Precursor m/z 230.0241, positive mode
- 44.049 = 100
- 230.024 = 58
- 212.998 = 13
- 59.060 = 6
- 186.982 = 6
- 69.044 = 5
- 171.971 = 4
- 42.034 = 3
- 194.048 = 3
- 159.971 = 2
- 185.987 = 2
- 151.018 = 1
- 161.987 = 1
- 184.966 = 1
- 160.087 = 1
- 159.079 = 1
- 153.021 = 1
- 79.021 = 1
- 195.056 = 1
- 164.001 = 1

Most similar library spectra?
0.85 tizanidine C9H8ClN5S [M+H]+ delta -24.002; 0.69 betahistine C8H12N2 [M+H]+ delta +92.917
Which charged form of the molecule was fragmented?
[M+H]+
Monoisotopic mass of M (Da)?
229.0174
Which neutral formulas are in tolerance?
C6H5FN5O2P (+1.5 ppm), C9H9Cl2N3 (-2.3 ppm), C7H4F5NO2 (+2.6 ppm), C12H4FNO3 (-3.0 ppm), C6H12ClNO4S (-3.2 ppm); 11 CHNOPSFCl formulas within 5 ppm
Neutral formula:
C9H9Cl2N3
Product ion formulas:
212.998 C9H7Cl2N2+, 186.982 C7H5Cl2N2+, 171.971 C7H4Cl2N+, 69.044 C3H5N2+, 44.049 C2H6N+
List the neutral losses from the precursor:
H3N (ammonia) to 212.998
Assigned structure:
Clc1cccc(Cl)c1NC1=NCCN1
Annotated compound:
clonidine
MS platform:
Orbitrap ID-X
Energy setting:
NCE 45
